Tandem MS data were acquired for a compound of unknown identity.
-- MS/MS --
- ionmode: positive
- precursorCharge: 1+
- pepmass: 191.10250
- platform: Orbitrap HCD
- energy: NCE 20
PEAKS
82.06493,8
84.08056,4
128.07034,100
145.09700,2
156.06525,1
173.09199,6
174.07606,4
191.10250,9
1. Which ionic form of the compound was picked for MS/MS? [M+H]+
2. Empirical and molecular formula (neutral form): C7H14N2O4
3. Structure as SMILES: NC(CCCC(N)C(=O)O)C(=O)O
4. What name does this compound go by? 2,6-Diaminopimelic acid
5. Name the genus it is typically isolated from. Streptomyces
